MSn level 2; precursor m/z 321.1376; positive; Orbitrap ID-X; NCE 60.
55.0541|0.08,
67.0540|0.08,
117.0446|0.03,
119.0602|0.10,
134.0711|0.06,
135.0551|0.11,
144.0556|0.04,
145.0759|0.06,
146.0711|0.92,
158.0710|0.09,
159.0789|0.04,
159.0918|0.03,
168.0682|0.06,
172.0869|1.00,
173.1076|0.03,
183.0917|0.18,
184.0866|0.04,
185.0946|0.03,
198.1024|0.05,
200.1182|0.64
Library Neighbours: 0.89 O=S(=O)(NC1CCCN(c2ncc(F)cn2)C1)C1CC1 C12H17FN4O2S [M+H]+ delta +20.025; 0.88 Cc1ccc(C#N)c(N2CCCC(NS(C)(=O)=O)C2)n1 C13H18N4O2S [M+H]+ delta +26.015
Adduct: [M+H]+
Candidate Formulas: C15H20N4O2S (-1.2 ppm), C15H26ClO3P (-1.5 ppm), C16H26Cl2O2 (-2.1 ppm), C14H24O6S (+3.0 ppm), C23H16N2 (-3.2 ppm); 24 CHNOPSFCl formulas within 5 ppm
Formula: C15H20N4O2S
Smiles: Cc1ccc(C#N)c(N2CCCC(NS(=O)(=O)C3CC3)C2)n1
Name: N-[1-(3-cyano-6-methylpyridin-2-yl)piperidin-3-yl]cyclopropanesulfonamide
